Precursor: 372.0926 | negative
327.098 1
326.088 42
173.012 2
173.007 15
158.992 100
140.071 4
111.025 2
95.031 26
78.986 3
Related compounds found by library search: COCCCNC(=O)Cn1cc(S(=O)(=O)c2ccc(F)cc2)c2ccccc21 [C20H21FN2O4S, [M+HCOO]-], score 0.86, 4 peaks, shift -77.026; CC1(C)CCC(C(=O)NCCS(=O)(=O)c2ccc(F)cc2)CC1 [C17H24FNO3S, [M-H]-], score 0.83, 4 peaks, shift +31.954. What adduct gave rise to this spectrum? [M+HCOO]-. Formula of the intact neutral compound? C15H18FNO4S. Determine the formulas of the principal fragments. 326.088 C15H17FNO4S-; 158.992 C6H4FO2S-; 140.071 C7H10NO2-; 95.031 C6H4F-. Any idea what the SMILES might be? S(=O)(=O)(CCNC(=O)C1CC12CCOC2)c1ccc(F)cc1. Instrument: Bruker timsTOF Pro 2. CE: 20/40/60 eV combined. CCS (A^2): 178.1.
